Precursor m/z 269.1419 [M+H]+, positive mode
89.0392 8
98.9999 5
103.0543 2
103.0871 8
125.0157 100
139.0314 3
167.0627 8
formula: C14H21ClN2O
fragments: 167.0627 C10H12Cl+, 125.0157 C7H6Cl+, 103.0871 C4H11N2O+
diagnostic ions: 125.0157 = chlorobenzyl
rdbe: 5
groups: amide; primary amine; benzene ring; aryl chloride
smiles: c1(Cl)ccccc1C(C(C)C)N(C)C(=O)C(C)N
instrument: Bruker timsTOF Pro 2
collision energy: 20/40/60 eV combined
ccs: 158.9
